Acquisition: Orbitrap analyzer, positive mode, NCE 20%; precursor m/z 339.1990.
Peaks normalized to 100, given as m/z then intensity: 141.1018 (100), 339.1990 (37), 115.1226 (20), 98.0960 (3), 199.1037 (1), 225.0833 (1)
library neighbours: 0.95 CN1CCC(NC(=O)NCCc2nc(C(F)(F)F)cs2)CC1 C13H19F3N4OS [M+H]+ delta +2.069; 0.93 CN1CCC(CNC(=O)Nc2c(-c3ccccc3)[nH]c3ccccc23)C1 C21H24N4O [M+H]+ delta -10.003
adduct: [M+H]+
candidate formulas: C17H24F2N4O (-0.3 ppm), C16H31FO4S (-2.9 ppm), C14H25F3N4O2 (-3.7 ppm), C16H28F2O5 (+3.7 ppm), C10H21F3N10 (+4.3 ppm); 15 CHNOPSFCl formulas within 5 ppm
formula: C17H24F2N4O
fragments: 141.1018 C7H13N2O+; 115.1226 C6H15N2+; 98.0960 C6H12N+
groups: tertiary amine, aniline nitrogen, urea, benzene ring, pyrrolidine, aryl fluoride
smiles: CN1CCCC1CNC(=O)NC1CCN(c2ccc(F)cc2F)C1
